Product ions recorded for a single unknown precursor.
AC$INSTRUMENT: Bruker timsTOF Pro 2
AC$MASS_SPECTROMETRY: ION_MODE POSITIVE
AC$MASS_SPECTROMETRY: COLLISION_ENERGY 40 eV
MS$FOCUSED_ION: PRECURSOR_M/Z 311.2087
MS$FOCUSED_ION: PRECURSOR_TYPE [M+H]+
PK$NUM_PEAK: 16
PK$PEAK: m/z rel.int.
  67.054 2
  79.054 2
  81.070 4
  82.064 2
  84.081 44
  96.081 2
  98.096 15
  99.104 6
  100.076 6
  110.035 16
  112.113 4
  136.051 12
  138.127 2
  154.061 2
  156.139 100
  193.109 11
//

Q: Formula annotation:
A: C15H26N4O3
Q: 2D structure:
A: CCOC(=O)c1cnn(CCN2CC(C)OC(C)(C)C2)c1N
